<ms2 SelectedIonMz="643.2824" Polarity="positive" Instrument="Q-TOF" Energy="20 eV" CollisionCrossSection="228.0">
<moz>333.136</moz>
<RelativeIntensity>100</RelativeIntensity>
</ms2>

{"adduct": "[2M+Na]+", "neutral_mass": "310.1463", "formula": "C14H22N4O2S", "rdbe": "6"}
